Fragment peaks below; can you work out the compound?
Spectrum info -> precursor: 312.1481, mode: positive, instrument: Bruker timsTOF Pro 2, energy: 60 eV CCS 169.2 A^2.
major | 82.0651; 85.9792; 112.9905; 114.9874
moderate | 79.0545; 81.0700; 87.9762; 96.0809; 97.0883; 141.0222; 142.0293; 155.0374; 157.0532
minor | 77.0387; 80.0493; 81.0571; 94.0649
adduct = [M+H]+
formula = C15H22ClN3O2
groups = amide, methoxy, pyrrolidine, pyrimidine, aryl chloride
smiles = COCC1(C)CCN(C(=O)c2nc(C(C)C)ncc2Cl)C1
name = 5-chloro-4-[3-(methoxymethyl)-3-methylpyrrolidine-1-carbonyl]-2-(propan-2-yl)pyrimidine
